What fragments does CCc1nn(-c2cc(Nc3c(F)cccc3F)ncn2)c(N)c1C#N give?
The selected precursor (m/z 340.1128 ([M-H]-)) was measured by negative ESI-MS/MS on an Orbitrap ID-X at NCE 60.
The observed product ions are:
65.0139/75.7|90.0091/45.3 "C4N3-"|103.0295/14.2 "C6H3N2-"|135.0668/54.7 "C6H7N4-"|145.0511/78.2|160.0308/26.9|174.0463/100.0|184.0307/75.9 "C10H3FN3-"|201.0573/14.1|211.0415/11.8|238.0524/36.7|264.0556/15.8 "C13H5FN6-".
